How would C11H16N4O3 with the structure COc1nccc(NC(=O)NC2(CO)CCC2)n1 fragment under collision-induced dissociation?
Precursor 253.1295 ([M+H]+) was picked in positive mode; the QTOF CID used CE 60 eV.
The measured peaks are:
large, >30%: 95.025 [C4H3N2O+], 109.041 [C5H5N2O+], 126.067 [C5H8N3O+]
medium, 5-30%: 81.046 [C4H5N2+], 82.029 [C4H4NO+], 83.061 [C4H7N2+], 94.041 [C4H4N3+]
small, <5%: 108.056 [C5H6N3+]
